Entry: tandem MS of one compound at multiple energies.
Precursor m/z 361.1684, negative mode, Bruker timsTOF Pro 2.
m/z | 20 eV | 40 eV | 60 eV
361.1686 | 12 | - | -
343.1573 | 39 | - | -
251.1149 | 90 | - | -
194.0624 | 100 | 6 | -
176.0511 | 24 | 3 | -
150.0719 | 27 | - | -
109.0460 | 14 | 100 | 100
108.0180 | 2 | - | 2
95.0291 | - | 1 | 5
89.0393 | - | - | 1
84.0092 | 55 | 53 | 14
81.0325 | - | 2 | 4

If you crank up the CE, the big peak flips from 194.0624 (C10H9FNO2-) to 109.0460 (C7H6F-).
Q: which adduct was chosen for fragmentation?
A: [M-H]-
Q: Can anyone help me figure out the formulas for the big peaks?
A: 343.1573 C18H20FN4O2-, 251.1149 C11H15N4O3-, 194.0624 C10H9FNO2-, 150.0719 C9H9FN-, 109.0460 C7H6F-, 84.0092 C3H2NO2-
Q: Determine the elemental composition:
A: C18H23FN4O3
Q: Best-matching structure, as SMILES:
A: O=C(NCC(O)Cc1cccc(F)c1)Nc1cnn(CC2CCCO2)c1
